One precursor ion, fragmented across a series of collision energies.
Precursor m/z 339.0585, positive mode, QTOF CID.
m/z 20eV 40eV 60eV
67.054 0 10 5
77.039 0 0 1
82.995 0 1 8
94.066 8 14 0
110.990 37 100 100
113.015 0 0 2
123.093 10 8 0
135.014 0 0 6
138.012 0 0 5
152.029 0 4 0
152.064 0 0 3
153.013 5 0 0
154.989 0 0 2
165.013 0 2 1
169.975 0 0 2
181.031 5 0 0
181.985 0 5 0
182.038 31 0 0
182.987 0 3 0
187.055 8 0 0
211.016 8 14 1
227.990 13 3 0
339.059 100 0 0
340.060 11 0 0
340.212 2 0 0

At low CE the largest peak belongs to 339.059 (C13H15N4O3S2+); by high CE, 110.990 (C5H3OS+) is largest.
1. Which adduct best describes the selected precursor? [M+H]+
2. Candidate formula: C13H14N4O3S2
3. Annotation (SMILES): c1(-c2cccs2)nc(CNS(=O)(=O)C2CCC(C#N)C2)no1
